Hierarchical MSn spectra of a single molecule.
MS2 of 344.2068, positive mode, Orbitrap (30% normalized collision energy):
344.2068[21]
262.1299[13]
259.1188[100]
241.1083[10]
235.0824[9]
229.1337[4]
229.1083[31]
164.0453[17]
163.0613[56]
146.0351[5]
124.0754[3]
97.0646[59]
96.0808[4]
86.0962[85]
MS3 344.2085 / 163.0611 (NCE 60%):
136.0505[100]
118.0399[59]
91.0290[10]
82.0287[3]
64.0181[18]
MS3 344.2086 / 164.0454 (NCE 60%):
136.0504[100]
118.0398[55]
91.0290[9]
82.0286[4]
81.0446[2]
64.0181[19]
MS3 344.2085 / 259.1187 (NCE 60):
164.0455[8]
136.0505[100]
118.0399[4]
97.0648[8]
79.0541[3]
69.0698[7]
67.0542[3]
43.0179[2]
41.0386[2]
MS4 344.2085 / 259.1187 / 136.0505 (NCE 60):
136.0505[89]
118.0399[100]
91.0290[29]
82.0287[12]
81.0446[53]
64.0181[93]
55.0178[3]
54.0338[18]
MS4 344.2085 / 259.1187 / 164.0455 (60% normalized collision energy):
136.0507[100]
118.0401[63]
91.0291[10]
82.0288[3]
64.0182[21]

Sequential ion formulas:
C18H26N5O2+, minus C11H19NO gives C7H7N4O+
C18H26N5O2+, minus C5H11N gives C13H15N4O2+
ADDUCT: [M+H]+
FORMULA: C18H25N5O2
SMILES: O=C(NCC1(N2CCCCC2)CCOCC1)c1ccc2[nH]cnc2n1
NAME: N-{[4-(piperidin-1-yl)oxan-4-yl]methyl}-3H-imidazo[4,5-b]pyridine-5-carboxamide
